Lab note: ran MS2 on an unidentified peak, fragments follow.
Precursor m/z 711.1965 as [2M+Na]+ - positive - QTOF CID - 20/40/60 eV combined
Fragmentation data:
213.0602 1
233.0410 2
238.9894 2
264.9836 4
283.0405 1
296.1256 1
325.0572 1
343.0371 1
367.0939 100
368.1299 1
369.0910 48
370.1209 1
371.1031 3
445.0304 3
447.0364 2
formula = C17H17ClN4O2
smiles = O=C(NCc1ccncc1)NC1CCN(c2ccc(Cl)cc2)C1=O
name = 3-[1-(4-chlorophenyl)-2-oxopyrrolidin-3-yl]-1-[(pyridin-4-yl)methyl]urea
